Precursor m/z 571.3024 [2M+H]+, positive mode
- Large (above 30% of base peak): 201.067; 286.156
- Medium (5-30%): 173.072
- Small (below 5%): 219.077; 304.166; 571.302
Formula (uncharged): C16H19N3O2
Q: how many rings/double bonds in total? 9
Connectivity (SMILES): Cc1c[nH]c(=O)n1-c1cccc(C(=O)N2CCCCC2)c1
Instrument: Bruker timsTOF Pro 2
Which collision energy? 20/40/60 eV combined
CCS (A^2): 242.0
